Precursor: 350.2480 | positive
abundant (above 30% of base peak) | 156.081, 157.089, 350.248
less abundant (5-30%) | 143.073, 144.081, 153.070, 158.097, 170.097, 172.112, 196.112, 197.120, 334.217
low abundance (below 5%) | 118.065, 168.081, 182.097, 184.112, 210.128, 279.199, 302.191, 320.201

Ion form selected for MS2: [M+H]+. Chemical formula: C24H31NO. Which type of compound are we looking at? Androstane steroids. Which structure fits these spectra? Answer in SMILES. C12(C)CCC3C(CC=C4CC(O)CCC43C)C1CC=C2c1cccnc1. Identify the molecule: Abiraterone. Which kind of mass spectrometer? Orbitrap ID-X. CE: NCE 20/60/75 merged.
